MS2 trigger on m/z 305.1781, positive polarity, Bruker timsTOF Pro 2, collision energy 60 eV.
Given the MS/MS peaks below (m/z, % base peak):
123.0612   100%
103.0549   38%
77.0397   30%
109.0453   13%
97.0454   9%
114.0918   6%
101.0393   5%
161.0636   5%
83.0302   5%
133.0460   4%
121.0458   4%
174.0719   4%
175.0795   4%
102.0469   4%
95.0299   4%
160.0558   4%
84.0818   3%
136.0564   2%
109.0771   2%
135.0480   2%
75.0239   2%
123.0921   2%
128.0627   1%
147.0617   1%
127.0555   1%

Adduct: [M+H]+
Formula: C16H21FN4O
Smiles: Cc1cc(F)ccc1Cn1cc(CN2CCCC2CO)nn1
Name: [1-({1-[(4-fluoro-2-methylphenyl)methyl]-1H-1,2,3-triazol-4-yl}methyl)pyrrolidin-2-yl]methanol
